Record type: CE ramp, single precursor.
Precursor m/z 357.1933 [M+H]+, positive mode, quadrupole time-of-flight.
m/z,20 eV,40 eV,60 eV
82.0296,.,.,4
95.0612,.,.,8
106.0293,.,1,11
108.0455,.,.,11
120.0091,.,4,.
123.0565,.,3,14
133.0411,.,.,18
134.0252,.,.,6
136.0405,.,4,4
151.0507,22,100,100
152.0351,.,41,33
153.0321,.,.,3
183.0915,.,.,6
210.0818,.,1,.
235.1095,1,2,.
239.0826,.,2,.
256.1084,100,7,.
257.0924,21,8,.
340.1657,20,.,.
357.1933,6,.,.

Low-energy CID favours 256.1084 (C14H14N3O2+), whereas high-energy CID favours 151.0507 (C7H7N2O2+).
{"fragments": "340.1657 C19H22N3O3+; 256.1084 C14H14N3O2+; 151.0507 C7H7N2O2+; 133.0411 C7H5N2O+; 123.0565 C6H7N2O+; 108.0455 C6H6NO+; 106.0293 C6H4NO+", "formula": "C19H24N4O3", "smiles": "CC(=O)N(Cc1ccc(NC(=O)c2cc(C(N)=O)cn2C)cc1)C(C)C", "name": "1-methyl-N2-(4-{[N-(propan-2-yl)acetamido]methyl}phenyl)-1H-pyrrole-2,4-dicarboxamide"}
